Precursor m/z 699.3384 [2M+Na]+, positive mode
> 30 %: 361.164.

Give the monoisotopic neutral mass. 338.1743. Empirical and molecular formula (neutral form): C19H22N4O2. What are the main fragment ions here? 361.164 C19H22N4NaO2+. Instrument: Bruker timsTOF Pro 2. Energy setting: stepped 20/40/60 eV. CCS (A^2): 267.7.
